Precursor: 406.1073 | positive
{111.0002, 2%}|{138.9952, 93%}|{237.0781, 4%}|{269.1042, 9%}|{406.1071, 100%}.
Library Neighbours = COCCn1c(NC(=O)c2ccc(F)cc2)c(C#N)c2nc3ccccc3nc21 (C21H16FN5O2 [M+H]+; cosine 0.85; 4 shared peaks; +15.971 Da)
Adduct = [M+H]+
Candidate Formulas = C13H22F3N3O4S2 (-0.9 ppm), C21H16ClN5O2 (+1.9 ppm), C13H20ClF4N5OS (-3.2 ppm), C22H11N7O2 (+6.4 ppm), C20H21FNO3PS (+9.0 ppm); 177 CHNOPSFCl formulas within 10 ppm
Formula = C21H16ClN5O2
Rdbe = 16
Groups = amide, methoxy, nitrile, benzene ring, aryl chloride
Smiles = COCCn1c(NC(=O)c2ccccc2Cl)c(C#N)c2nc3ccccc3nc21
Instrument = Bruker timsTOF Pro 2
Collision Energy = 20 eV
Ccs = 195.6
